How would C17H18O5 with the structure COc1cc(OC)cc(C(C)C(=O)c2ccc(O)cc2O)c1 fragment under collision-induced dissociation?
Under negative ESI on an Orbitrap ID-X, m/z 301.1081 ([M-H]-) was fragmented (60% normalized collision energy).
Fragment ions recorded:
peaks <- data.frame(mz = c(80.0264, 91.0186, 107.0136, 108.0213, 109.0293, 135.0086, 135.0450, 136.0163, 149.0605, 153.0191, 161.0242),
  RelativeIntensity = c(35, 18, 4, 100, 5, 9, 11, 36, 2, 3, 2),
  ion = c("C5H4O-", "C6H3O-", "C6H3O2-", "C6H4O2-", "C6H5O2-", "C7H3O3-", "C8H7O2-", "C7H4O3-", "C9H9O2-", NA, NA))
